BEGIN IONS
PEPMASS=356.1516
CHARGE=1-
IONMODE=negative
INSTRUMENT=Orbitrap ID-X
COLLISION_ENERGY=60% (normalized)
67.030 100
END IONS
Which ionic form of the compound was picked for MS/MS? [M-H]-. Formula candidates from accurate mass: C21H19N5O (-0.2 ppm), C21H27NS2 (+1.1 ppm), C10H22ClF2N9O (-4.2 ppm); 27 CHNOPSFCl formulas within 5 ppm. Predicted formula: C21H19N5O. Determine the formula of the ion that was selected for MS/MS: C21H18N5O-. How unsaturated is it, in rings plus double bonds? 15. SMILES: O=C(Nc1ccc(Cn2ccnc2)cc1)c1cccc(Cn2ccnc2)c1.
